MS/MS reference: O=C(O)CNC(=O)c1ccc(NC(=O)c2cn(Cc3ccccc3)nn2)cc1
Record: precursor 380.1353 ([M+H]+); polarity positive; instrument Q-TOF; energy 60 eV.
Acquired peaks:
{"peaks": [[77.0390, 0.04], [91.0546, 1.00], [92.0487, 0.03], [102.0337, 0.09], [103.0418, 0.06], [104.0498, 0.07], [118.0678, 0.03], [120.0440, 0.08], [130.0279, 0.03], [130.0399, 0.03], [130.0653, 0.06], [144.0691, 0.11]]}
Ion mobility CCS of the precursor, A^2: 185.6
